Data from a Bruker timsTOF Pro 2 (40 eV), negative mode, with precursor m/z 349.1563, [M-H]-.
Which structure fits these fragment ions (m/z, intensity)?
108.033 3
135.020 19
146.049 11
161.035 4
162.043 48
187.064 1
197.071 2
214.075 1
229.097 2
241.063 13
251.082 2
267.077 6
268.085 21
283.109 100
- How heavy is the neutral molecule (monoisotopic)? 350.1630
- Ion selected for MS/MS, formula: C21H21N2O3-
- Major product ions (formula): 283.109 C16H15N2O3-; 268.085 C15H12N2O3-; 267.077 C15H11N2O3-; 241.063 C13H9N2O3-; 162.043 C8H6N2O2-; 161.035 C8H5N2O2-; 146.049 C8H6N2O-; 135.020 C6H3N2O2-
- m/z 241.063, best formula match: C13H9N2O3-
- What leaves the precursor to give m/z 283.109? C5H6
- Formula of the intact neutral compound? C21H22N2O3
- How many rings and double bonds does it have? 12
- functional_groups: amide; methoxy; benzene ring; pyridine
- What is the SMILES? c1cc(C)cc(OC)c1Oc1ccc(NC(=O)C2CC3C=CC2C3)cn1
- Any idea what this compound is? N-[6-(2-methoxy-4-methylphenoxy)pyridin-3-yl]bicyclo[2.2.1]hept-5-ene-2-carboxamide
